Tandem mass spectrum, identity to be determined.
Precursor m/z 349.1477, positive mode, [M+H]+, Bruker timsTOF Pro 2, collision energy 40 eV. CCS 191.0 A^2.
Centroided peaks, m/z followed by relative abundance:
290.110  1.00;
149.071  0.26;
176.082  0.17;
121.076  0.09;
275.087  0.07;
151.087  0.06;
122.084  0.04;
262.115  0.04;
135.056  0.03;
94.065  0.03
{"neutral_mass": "348.1398", "fragments": "290.110 C15H14F2N3O+; 176.082 C9H10N3O+; 149.071 C8H9N2O+", "formula": "C17H18F2N4O2", "groups": "amide; benzene ring; pyridine; aryl fluoride", "smiles": "CNC(=O)C(NC(=O)c1ccc(N(C)C)nc1)c1ccc(F)c(F)c1", "name": "2-(3,4-difluorophenyl)-2-{[6-(dimethylamino)pyridin-3-yl]formamido}-N-methylacetamide"}
